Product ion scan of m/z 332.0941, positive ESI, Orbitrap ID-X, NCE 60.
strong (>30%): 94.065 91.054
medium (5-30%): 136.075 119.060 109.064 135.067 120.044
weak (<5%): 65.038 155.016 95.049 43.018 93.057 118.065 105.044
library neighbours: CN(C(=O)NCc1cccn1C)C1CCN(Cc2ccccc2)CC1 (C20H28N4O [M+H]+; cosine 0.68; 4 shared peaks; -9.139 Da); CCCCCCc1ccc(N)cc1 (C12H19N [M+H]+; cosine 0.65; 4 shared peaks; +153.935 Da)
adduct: [M+H]+
neutral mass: 331.0878
formula: C17H17NO4S
smiles: CC(=O)Nc1ccc(C(=O)CS(=O)(=O)c2ccc(C)cc2)cc1
